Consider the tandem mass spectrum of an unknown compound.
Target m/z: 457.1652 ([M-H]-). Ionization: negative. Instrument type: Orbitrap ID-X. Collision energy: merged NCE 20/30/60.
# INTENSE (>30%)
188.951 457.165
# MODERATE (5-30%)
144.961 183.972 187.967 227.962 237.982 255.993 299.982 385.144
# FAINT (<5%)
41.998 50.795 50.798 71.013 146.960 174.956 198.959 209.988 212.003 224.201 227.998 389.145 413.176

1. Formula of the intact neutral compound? C22H32Cl2N2O4
2. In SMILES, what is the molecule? CCCCCN(CCCCC)C(=O)C(CCC(=O)O)NC(=O)c1ccc(Cl)c(Cl)c1
3. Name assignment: Lorglumide
